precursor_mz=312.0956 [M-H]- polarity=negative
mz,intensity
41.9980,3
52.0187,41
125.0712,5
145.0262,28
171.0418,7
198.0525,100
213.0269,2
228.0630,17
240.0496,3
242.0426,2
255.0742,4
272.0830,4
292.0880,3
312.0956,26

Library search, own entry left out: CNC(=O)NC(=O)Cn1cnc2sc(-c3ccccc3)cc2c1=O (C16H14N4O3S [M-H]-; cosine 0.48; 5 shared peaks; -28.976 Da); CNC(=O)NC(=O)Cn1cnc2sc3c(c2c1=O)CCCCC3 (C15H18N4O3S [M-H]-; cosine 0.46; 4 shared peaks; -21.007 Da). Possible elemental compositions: C19H17ClFN (-1.5 ppm), C14H14F3N3O2 (-3.0 ppm), C14H20ClN3OS (+4.2 ppm); 23 CHNOPSFCl formulas within 5 ppm. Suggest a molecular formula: C14H14F3N3O2. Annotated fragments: 272.0830 C14H11FN3O2-; 145.0262 C7H4F3-. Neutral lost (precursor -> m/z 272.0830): F2H2. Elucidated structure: Cn1c(NCc2cccc(C(F)(F)F)c2)cc(=O)n(C)c1=O. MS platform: Orbitrap ID-X. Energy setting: NCE 45.
